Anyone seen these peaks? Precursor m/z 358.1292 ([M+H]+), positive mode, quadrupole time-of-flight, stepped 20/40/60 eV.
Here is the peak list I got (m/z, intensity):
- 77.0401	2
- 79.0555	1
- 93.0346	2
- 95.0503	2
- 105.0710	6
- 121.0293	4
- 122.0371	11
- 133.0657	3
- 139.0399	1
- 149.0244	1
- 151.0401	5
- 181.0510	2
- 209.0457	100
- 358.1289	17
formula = C19H19NO6
groups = carboxylic acid; amide; methoxy; benzene ring
smiles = COc1ccc(C(=O)NC2COc3ccccc3C2)cc1OCC(=O)O
